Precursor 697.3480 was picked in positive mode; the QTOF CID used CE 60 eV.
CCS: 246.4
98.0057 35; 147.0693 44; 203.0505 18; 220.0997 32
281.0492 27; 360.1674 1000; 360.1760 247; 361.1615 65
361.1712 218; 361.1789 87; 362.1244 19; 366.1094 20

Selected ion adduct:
[2M+Na]+
Predicted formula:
C20H23N3O2
Identify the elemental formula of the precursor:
C40H46N6NaO4+
IHD?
11
Functional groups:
amide, aniline nitrogen, benzene ring
Compound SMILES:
CCC1CN(C)c2ccccc2CN1C(=O)c1cccc(C(N)=O)c1
